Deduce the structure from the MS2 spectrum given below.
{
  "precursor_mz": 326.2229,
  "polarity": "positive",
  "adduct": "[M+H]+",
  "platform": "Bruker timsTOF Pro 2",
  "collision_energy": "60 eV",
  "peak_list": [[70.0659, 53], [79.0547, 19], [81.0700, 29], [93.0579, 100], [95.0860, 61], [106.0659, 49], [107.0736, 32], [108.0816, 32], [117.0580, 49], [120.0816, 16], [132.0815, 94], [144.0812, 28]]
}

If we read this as [M+H]+, the neutral should be 326.2229 - 1.0073 = 325.2156 Da.
Exam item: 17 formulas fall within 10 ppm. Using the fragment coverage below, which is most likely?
C20H27N3O +0.6 ppm, 100%
C17H28FN3O2 -2.9 ppm, 95%
C13H24FN9 +5.4 ppm, 100%
Coverage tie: C20H27N3O and C13H24FN9. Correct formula C20H27N3O, mass error +0.6 ppm, RDBE 9.
Fragments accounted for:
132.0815 C9H10N+, loss of C11H18N2O
117.0580 C8H7N+, loss of C12H21N2O
108.0816 C7H10N+, loss of C13H18N2O
106.0659 C7H8N+, loss of C13H20N2O
95.0860 C7H11+, loss of C13H17N3O
93.0579 C6H7N+, loss of C14H21N2O
70.0659 C4H8N+, loss of C16H20N2O; pyrrolinium (proline/pyrrolidine immonium)
Bond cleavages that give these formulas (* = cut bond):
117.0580 *C(*)N(C)c1ccccc1
108.0816 *C1(C#N)CCCCC1
106.0659 *N(C)c1ccccc1
95.0860 *CC1(*)CCCCC1
Conclusion: 1-(2-{3-[methyl(phenyl)amino]pyrrolidin-1-yl}-2-oxoethyl)cyclohexane-1-carbonitrile, C20H27N3O, CN(c1ccccc1)C1CCN(C(=O)CC2(C#N)CCCCC2)C1.
